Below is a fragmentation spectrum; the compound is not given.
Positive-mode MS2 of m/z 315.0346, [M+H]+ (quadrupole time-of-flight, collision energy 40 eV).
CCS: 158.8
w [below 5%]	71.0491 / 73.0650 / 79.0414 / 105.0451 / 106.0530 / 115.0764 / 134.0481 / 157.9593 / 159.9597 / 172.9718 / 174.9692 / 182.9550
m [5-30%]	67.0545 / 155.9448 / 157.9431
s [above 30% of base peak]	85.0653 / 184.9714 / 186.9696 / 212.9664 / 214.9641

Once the [M+H]+ adduct is accounted for, M = 315.0346 - 1.0073 = 314.0273 Da.
Allowing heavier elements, C12H15BrN2O3 fits at +2.3 ppm (RDBE 6).
My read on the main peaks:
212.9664 C7H6BrN2O+, loss of C5H10O2
184.9714 C6H6BrN2+, loss of C6H10O3
172.9718 C5H6BrN2+, loss of C7H10O3
155.9448 C5H3BrN+, loss of C7H13NO3
85.0653 C5H9O+, loss of C7H7BrN2O2
79.0414 C5H5N+, loss of C7H11BrNO3
71.0491 C4H7O+, loss of C8H9BrN2O2
67.0545 C5H7+, loss of C7H9BrN2O3
These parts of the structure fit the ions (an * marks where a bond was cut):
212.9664 *CC(=O)Nc1ccc(Br)cn1
172.9718 *Nc1ccc(Br)cn1
155.9448 *c1ccc(Br)cn1
85.0653 *CC1CCCO1
Everything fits N-(5-bromopyridin-2-yl)-2-[(oxolan-2-yl)methoxy]acetamide, C12H15BrN2O3, SMILES O=C(COCC1CCCO1)Nc1ccc(Br)cn1.
